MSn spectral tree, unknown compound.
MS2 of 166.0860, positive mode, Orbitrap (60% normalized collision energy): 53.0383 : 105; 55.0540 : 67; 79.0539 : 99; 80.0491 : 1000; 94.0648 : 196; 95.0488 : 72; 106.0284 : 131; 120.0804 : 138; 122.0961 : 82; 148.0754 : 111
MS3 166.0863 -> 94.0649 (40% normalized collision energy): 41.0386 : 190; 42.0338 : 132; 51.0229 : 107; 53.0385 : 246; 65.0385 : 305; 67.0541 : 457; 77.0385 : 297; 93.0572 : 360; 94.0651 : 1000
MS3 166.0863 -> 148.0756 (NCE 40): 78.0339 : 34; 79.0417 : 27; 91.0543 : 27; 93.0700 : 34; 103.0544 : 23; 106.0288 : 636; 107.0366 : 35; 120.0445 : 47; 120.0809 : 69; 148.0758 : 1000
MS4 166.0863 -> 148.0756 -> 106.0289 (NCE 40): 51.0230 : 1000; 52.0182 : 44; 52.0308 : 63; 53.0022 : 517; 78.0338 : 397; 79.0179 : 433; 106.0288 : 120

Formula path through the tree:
C9H12NO2+ -(C3H4O2)-> C6H8N+
C9H12NO2+ -(H2O)-> C9H10NO+ -(C3H6)-> C6H4NO+
Name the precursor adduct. [M+H]+. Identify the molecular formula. C9H11NO2. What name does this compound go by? 5,6,7,8-tetrahydroindolizine-2-carboxylic acid. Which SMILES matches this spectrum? c1c(C(=O)O)cn2c1CCCC2.
